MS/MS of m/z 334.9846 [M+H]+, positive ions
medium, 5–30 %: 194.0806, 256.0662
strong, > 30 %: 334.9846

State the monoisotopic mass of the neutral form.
333.9775
From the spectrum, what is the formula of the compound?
C14H11BrN2OS
Double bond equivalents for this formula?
10
Report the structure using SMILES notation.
Cc1sc2ncn(C)c(=O)c2c1-c1ccc(Br)cc1
Instrument:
Orbitrap ID-X
Energy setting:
NCE 20
